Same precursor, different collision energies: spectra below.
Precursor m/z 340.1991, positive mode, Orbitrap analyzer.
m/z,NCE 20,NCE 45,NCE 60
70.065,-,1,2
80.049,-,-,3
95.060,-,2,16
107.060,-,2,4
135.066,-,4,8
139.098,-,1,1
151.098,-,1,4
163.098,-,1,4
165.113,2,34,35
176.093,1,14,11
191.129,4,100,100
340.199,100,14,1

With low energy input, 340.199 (C16H22N9+) is the prominent product ion; with high energy input, 191.129 (C10H15N4+) is.
{"adduct": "[M+H]+", "fragments": "191.129 C10H15N4+; 176.093 C8H10N5+; 165.113 C8H13N4+", "formula": "C16H21N9", "smiles": "Cc1nnc2ccc(N3CCN(c4cc(N(C)C)ncn4)CC3)nn12"}
